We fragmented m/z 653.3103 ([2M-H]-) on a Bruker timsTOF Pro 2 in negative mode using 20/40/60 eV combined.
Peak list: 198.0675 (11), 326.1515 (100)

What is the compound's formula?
C18H21N3O3
Structure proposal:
n1cnc(-c2ccccc2)c(C(=O)NCC(CC)(CC)C(=O)O)c1
